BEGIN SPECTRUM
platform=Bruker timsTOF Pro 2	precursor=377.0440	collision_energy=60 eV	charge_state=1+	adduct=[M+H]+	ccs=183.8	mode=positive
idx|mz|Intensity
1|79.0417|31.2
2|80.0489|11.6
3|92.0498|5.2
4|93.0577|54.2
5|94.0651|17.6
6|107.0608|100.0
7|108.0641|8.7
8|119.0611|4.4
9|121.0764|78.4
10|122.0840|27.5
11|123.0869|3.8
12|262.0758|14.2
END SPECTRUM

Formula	C14H14F2N2O4S2
Name	4-difluoromethanesulfonyl-N-methyl-N-[(pyridin-3-yl)methyl]benzene-1-sulfonamide
Smiles	c1cc(S(=O)(=O)C(F)F)ccc1S(=O)(=O)N(C)Cc1cccnc1
